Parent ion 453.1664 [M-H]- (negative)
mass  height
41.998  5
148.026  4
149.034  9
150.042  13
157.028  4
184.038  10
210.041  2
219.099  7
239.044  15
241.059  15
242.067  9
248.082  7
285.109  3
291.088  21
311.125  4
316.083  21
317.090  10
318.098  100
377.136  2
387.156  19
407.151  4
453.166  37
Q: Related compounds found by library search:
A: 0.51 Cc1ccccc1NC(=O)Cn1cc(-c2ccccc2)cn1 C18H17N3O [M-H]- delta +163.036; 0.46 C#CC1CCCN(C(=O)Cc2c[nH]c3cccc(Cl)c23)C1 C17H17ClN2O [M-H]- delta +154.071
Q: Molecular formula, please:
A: C25H22N6O3
Q: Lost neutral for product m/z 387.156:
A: C4H2O
Q: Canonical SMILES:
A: CC#CC(=O)N1CCC(n2c(=O)n(-c3ccc(Oc4ccccc4)cc3)c3c(N)ncnc32)C1
Q: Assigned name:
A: Tirabrutinib
Q: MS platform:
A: Orbitrap ID-X, MSn scans merged into one pseudo-MS2
Q: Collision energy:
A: stepped or merged NCE 20/40/45/60
